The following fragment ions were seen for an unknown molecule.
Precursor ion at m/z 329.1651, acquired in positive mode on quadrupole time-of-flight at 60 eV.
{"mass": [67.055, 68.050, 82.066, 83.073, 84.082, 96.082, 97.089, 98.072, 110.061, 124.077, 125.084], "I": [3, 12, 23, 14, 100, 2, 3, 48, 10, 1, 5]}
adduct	[M+H]+
neutral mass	328.1569
formula	C14H24N4O3S
groups	amide, sulfone, piperidine
smiles	CCCS(=O)(=O)CC(=O)N1CCCC(n2nc(C)nc2C)C1
